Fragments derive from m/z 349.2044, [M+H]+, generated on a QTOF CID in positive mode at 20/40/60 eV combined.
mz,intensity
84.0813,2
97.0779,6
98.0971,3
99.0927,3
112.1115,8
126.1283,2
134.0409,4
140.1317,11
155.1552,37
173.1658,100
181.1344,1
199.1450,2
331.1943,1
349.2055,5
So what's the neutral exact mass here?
348.1962
Determine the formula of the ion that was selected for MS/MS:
C18H26FN4O2+
Fragment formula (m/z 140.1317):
C8H16N2+
Best-fit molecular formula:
C18H25FN4O2
Which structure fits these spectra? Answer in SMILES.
CC1CN(CC(C)(C)O)CCN1C(=O)NCc1cc(C#N)ccc1F
